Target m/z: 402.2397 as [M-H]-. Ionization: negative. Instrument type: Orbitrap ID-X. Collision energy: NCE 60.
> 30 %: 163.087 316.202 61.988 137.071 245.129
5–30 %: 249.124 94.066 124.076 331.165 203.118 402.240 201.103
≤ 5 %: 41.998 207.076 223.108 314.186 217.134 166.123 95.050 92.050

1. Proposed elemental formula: C22H33N3O4
2. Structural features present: ester, amide, piperidine, pyrrolidine
3. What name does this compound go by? PROPAN-2-YL 2,4-DIMETHYL-5-{4-[2-OXO-2-(PYRROLIDIN-1-YL)ETHYL]PIPERIDINE-1-CARBONYL}-1H-PYRROLE-3-CARBOXYLATE
4. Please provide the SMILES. Cc1[nH]c(C(=O)N2CCC(CC(=O)N3CCCC3)CC2)c(C)c1C(=O)OC(C)C
